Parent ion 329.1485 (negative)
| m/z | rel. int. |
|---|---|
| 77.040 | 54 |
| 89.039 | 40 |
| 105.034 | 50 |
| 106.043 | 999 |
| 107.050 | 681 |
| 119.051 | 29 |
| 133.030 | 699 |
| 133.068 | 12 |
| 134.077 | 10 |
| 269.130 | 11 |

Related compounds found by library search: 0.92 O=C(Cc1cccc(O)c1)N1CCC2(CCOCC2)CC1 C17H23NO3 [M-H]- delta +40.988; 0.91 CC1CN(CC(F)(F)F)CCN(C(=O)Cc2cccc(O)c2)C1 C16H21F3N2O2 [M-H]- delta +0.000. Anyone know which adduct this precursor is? [M-H]-. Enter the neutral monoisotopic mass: 330.1555. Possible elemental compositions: C16H21F3N2O2 (+0.8 ppm), C19H20F2N2O (+4.3 ppm), C15H26ClF3O2 (-4.7 ppm); 45 CHNOPSFCl formulas within 10 ppm. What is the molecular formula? C16H21F3N2O2. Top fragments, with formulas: 133.030 C8H5O2-; 107.050 C7H7O-; 106.043 C7H6O-; 105.034 C7H5O-; 89.039 C7H5-; 77.040 C6H5-. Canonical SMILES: CC1(C)CN(CC(F)(F)F)CCN1C(=O)Cc1cccc(O)c1. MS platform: Bruker timsTOF Pro 2. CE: 60 eV. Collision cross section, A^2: 175.7.
